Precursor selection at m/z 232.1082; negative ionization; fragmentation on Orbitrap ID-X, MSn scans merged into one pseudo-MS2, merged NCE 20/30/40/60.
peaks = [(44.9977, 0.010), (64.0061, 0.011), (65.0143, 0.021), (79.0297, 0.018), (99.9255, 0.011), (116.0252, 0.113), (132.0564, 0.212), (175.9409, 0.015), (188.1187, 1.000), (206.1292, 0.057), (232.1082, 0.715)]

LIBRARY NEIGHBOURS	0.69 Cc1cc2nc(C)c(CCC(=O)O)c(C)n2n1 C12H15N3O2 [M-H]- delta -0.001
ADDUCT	[M-H]-
FORMULA	C12H15N3O2
PRECURSOR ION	C12H14N3O2-
FRAGMENTS	188.1187 C11H14N3-; 132.0564 C7H6N3-; 116.0252 C6H2N3-
NEUTRAL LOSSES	CO2 (carbon dioxide) to 188.1187
SMILES	Cn1nc(C(C)(C)C)c2cc(C(=O)O)cnc21
